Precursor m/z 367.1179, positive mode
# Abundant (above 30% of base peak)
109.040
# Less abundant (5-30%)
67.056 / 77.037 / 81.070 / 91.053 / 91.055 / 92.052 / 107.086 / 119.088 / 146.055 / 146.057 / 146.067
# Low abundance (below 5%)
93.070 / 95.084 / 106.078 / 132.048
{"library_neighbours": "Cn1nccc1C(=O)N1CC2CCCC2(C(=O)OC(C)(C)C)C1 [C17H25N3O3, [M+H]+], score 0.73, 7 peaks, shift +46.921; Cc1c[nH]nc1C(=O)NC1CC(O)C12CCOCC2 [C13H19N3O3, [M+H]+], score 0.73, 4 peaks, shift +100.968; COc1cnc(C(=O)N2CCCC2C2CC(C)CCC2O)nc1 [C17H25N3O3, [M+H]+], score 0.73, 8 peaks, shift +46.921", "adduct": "[M+Na]+", "neutral_mass": "344.1285", "candidate_formulas": "C17H17FN4O3 (+0.6 ppm), C13H21F4N2O2P (+2.9 ppm), C15H17ClN8 (+6.4 ppm), C19H20O6 (+7.8 ppm); 72 CHNOPSFCl formulas within 10 ppm", "formula": "C17H17FN4O3", "fragments": "109.040 C5H5N2O+; 93.070 C7H9+; 77.037 C6H5+", "diagnostic_ions": "77.037 = phenyl", "name": "N-[(3,5-dimethyl-1,2-oxazol-4-yl)methyl]-1-(4-fluoro-2-methylphenyl)-4-hydroxy-1H-pyrazole-3-carboxamide", "smiles": "Cc1cc(F)ccc1-n1cc(O)c(C(=O)NCc2c(C)noc2C)n1", "instrument": "Bruker timsTOF Pro 2", "collision_energy": "60 eV", "ccs": "197.7"}
